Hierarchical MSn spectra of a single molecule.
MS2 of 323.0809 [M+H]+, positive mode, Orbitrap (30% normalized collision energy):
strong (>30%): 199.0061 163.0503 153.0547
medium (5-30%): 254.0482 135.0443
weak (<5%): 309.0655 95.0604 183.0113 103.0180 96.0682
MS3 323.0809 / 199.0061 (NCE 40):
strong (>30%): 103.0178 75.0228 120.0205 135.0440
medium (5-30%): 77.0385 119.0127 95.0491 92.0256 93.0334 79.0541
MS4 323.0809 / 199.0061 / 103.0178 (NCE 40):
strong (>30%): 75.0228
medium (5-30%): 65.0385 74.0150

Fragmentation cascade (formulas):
C13H15N4O4S+, minus C5H8N4 gives C8H7O4S+, minus CH4O3S gives C7H3O+
{"formula": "C13H14N4O4S", "smiles": "c1cn(C2CN(S(=O)(=O)c3ccc(C(=O)OC)cc3)C2)nn1"}
